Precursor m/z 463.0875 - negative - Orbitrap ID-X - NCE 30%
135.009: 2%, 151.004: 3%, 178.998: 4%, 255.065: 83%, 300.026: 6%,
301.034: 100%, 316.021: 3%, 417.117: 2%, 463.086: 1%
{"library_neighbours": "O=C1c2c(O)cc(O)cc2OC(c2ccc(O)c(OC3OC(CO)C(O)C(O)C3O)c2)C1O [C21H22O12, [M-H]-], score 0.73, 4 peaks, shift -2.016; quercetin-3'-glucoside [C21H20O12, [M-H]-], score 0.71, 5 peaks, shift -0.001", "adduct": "[M-H]-", "candidate_formulas": "C21H20O12 (-1.5 ppm), C12H19F3N6O8S (+2.3 ppm), C18H12F4N8O3 (-4.5 ppm), C27H17N2O4P (+4.7 ppm), C25H19Cl2FN4 (-5.0 ppm); 208 CHNOPSFCl formulas within 5 ppm", "formula": "C21H20O12", "fragments": "301.034 C15H9O7-; 300.026 C15H8O7-; 255.065 C15H11O4-", "class": "Phenylpropanoids and polyketides > Flavonoids > Flavonoid glycosides", "np_class": "Shikimates and Phenylpropanoids / Flavonoids", "smiles": "OC1C(CO)OC(Oc2ccc(-c3oc4cc(O)cc(O)c4c(=O)c3O)cc2O)C(O)C1O", "name": "Spiraeoside", "reported_from": "Allium cepa, Filipendula ulmaria, Pseudognaphalium affine, Filipendula vulgaris and 3 more"}
